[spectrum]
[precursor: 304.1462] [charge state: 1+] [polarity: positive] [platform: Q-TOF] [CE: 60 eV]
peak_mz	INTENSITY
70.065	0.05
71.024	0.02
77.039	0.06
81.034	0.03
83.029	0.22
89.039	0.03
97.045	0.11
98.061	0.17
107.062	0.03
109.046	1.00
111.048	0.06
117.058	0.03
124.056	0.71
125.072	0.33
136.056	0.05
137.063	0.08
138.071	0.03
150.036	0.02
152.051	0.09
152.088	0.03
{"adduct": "[M+H]+", "formula": "C16H18FN3O2", "smiles": "Cc1ccc(F)cc1NC(=O)CCn1cnc(C)c(C)c1=O"}
